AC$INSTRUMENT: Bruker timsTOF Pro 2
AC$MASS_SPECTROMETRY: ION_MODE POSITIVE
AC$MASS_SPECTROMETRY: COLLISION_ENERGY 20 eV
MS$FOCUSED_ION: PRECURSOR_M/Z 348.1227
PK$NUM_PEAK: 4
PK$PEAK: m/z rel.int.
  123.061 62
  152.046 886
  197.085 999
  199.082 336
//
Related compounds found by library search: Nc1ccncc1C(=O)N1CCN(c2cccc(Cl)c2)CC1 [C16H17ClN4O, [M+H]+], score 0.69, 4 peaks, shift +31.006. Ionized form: [M+H]+. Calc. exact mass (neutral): 347.1149. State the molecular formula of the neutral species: C16H18ClN5O2. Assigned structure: Clc1ccccc1N1CCN(C(=O)Nc2cc(OC)ncn2)CC1.
